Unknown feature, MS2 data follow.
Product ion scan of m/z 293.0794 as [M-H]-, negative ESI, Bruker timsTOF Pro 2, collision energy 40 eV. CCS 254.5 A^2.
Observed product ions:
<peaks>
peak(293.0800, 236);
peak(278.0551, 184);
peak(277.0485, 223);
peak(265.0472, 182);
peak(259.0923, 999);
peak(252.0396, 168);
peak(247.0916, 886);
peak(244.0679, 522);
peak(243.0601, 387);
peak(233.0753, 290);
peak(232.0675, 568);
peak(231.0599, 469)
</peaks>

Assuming [M-H]-, subtracting the adduct gives 293.0794 + 1.0073 = 294.0867 Da for the neutral.
Candidates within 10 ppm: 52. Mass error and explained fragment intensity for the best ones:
C14H18N2OS2 +2.1 ppm, 100%
C13H20ClFO2S +3.5 ppm, 100%
C12H20FO3PS +4.1 ppm, 100%
Candidate C14H18N2OS2 preferred (+2.1 ppm, RDBE 7); candidates such as C13H20ClFO2S achieve the same coverage only with more heteroatom kinds.
Consistent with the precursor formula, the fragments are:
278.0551 C13H14N2OS2-, loss of a methyl radical (CH3)
277.0485 C13H13N2OS2-, loss of CH4
265.0472 C12H13N2OS2-, loss of ethylene (C2H4)
259.0923 C14H15N2OS-, loss of hydrogen sulfide (H2S)
247.0916 C13H15N2OS-, loss of CH2S
244.0679 C13H12N2OS-, loss of CH5S
233.0753 C12H13N2OS-, loss of C2H4S
232.0675 C12H12N2OS-, loss of C2H5S
231.0599 C12H11N2OS-, loss of C2H6S
Likely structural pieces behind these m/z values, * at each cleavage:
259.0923 *CCCC(*)c1nc2sc(C(C)(C)C)cc2c(=O)[nH]1
247.0916 *CCC(*)c1nc2sc(C(C)(C)C)cc2c(=O)[nH]1
233.0753 *CC(*)c1nc2sc(C(C)(C)C)cc2c(=O)[nH]1
232.0675 *CC(*)c1nc2sc(C(C)(C)C)cc2c(=O)[nH]1
Output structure CC(C)(C)c1cc2c(=O)[nH]c(C3CCCS3)nc2s1, formula C14H18N2OS2.
